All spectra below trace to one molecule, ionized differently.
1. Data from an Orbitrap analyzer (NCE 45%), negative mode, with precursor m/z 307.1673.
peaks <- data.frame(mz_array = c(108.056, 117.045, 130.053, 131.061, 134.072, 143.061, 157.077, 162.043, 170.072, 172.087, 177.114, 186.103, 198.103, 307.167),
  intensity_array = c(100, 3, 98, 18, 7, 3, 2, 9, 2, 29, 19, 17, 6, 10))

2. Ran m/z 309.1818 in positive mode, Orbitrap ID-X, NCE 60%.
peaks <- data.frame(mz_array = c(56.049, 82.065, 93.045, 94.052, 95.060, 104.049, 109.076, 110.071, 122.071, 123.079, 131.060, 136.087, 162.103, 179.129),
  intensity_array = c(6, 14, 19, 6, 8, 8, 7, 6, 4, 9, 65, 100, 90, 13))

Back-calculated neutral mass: 308.1746 from 307.1673 as [M-H]-, 308.1745 from 309.1818 as [M+H]+.
Question: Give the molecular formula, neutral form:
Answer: C17H20N6
Question: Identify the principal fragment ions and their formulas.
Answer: from the [M+H]+ precursor, 162.103 C9H12N3+, 136.087 C7H10N3+, 131.060 C8H7N2+, 93.045 C5H5N2+, 82.065 C5H8N+
Question: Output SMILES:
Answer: n1c(CN2CCN(c3ccnc(C)n3)CC2)[nH]c2ccccc12
